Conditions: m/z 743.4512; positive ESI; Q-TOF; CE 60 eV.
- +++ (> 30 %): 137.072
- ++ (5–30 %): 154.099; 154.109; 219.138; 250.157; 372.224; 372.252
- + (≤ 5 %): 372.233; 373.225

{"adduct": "[2M+H]+", "formula": "C21H29N3O3", "precursor_ion": "C42H59N6O6+", "smiles": "n1(C)cc(C(=O)NCC2(c3ccc(OCC)cc3)CCOCC2)c(CC)n1"}
